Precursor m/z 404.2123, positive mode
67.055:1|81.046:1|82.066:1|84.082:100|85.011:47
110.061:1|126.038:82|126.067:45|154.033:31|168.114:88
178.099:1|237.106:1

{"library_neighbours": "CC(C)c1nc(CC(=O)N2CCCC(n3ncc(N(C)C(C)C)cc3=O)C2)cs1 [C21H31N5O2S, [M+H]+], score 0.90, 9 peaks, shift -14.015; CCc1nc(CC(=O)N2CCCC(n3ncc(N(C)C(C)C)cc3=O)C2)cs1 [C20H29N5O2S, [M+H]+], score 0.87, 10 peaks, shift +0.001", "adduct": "[M+H]+", "neutral_mass": "403.2042", "formula": "C20H29N5O2S", "smiles": "Cc1nc(CC(=O)N2CCCC(n3ncc(N(C)C(C)C)cc3=O)C2)c(C)s1", "instrument": "Bruker timsTOF Pro 2", "collision_energy": "60 eV", "ccs": "199.4"}
